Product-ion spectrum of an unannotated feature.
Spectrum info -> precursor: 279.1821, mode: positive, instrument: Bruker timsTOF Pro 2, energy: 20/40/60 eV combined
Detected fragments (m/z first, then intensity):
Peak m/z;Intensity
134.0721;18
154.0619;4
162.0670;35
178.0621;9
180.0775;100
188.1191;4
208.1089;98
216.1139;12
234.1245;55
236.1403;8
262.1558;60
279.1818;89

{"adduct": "[M+H]+", "formula": "C14H22N4O2", "smiles": "CCOC(=O)c1cnc(N2CCNC(C)(C)C2)nc1C"}
